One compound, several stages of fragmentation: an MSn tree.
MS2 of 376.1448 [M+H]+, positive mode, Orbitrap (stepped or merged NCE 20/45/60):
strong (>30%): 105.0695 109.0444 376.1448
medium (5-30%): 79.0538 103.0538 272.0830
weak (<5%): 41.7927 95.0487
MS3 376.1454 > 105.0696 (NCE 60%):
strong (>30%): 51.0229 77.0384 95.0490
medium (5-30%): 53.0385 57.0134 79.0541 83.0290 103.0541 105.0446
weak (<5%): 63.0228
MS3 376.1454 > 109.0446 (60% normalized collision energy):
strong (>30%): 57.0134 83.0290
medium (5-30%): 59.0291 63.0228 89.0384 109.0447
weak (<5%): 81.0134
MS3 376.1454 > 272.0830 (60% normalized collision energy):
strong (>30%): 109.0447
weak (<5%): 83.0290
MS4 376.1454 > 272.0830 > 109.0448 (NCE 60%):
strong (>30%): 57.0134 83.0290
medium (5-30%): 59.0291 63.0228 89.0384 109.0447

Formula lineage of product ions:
C22H19FN3O2+ -(C14H10FN3O2)-> C8H9+
C22H19FN3O2+ -(C15H13N3O2)-> C7H6F+
C22H19FN3O2+ -(C8H8)-> C14H11FN3O2+ -(C7H5N3O2)-> C7H6F+
So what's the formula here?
C22H18FN3O2
Q: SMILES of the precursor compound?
O=c1c2ncccc2n(Cc2ccccc2F)c(=O)n1CCc1ccccc1
